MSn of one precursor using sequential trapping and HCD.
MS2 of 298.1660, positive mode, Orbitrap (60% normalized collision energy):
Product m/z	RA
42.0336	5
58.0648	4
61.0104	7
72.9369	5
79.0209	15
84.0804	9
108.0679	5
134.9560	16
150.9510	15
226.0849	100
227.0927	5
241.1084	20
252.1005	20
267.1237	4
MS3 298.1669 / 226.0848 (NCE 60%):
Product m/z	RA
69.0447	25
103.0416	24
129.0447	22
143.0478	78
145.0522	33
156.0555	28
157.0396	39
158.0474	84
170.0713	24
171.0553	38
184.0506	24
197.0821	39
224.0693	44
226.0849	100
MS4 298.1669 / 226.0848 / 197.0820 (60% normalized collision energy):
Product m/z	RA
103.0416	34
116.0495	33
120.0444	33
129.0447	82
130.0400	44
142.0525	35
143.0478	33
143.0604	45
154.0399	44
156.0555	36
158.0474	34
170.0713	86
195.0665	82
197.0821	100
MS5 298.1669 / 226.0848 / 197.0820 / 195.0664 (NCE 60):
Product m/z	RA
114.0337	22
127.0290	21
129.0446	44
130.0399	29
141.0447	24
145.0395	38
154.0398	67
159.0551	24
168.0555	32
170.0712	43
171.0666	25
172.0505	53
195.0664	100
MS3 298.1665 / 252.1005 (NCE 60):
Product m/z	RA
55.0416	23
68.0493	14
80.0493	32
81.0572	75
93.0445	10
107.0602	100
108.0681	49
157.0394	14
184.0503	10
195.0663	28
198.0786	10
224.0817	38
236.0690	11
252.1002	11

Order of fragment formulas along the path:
C16H20N5O+, minus C4H10N gives C12H10N4O+, minus CHO gives C11H9N4+, minus H2 gives C11H7N4+
C16H20N5O+, minus C2H8N gives C14H12N4O+
State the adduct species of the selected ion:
[M+H]+
Chemical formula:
C16H19N5O
Deduced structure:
N1(C)c2ccccc2Oc2nnc(N3CCN(C)CC3)cc21
Record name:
Pipofezine
